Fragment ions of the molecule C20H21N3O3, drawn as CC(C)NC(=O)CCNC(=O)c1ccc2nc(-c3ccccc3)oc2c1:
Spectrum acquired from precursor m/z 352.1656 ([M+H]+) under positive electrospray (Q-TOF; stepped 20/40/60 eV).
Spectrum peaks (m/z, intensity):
114.092	2
139.055	7
140.052	3
166.066	45
222.056	100
293.093	34
352.166	6
